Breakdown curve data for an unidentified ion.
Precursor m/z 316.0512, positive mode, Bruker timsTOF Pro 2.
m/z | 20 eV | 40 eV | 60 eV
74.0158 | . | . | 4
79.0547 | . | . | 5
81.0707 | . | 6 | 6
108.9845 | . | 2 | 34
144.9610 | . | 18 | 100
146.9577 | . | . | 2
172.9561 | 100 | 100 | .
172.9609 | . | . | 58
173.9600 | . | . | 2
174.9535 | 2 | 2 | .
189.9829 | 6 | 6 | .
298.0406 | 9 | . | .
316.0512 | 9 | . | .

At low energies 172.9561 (C7H3Cl2O+) dominates the spectrum; 144.9610 (C6H3Cl2+) does so at high energies.
Adduct	[M+H]+
Fragments	172.9561 C7H3Cl2O+; 144.9610 C6H3Cl2+; 108.9845 C6H2Cl+
Formula	C14H15Cl2NO3
Smiles	O=C(NC1CCC(C(=O)O)CC1)c1cccc(Cl)c1Cl
